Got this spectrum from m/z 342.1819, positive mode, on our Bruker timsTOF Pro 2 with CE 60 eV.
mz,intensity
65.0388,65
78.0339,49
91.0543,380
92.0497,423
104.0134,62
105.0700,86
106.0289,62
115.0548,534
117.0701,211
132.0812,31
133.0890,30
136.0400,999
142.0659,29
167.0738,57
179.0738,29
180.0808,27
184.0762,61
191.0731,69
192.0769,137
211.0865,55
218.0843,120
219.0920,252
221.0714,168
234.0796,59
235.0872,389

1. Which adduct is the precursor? [M+H]+
2. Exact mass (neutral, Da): 341.1739
3. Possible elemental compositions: C11H25ClFN7O2 (+1.2 ppm), C19H23N3O3 (+2.0 ppm), C14H23F4N3O2 (+5.8 ppm), C24H23NO (-9.8 ppm); 42 CHNOPSFCl formulas within 10 ppm
4. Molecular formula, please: C19H23N3O3
5. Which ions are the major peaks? 235.0872 C15H11N2O+; 219.0920 C15H11N2+; 218.0843 C15H10N2+; 136.0400 C7H6NO2+; 117.0701 C9H9+; 115.0548 C9H7+; 92.0497 C6H6N+; 91.0543 C7H7+
6. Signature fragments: 91.0543 = benzyl/tropylium
7. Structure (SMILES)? COC(=O)c1cccc(C(=O)NCC(c2ccc(C)cc2)N(C)C)n1
